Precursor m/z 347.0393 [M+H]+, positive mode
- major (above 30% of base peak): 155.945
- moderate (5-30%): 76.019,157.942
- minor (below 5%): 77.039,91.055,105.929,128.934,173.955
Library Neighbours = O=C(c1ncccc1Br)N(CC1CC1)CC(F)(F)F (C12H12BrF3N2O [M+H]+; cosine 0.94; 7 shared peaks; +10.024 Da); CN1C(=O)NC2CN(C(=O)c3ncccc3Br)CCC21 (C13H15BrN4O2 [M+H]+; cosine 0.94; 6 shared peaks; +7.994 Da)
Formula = C16H15BrN2O2
Smiles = c1nc(C(=O)N(c2ccccc2)C2CCOC2)ccc1Br
Instrument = Bruker timsTOF Pro 2
Collision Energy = 60 eV
Ccs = 170.0
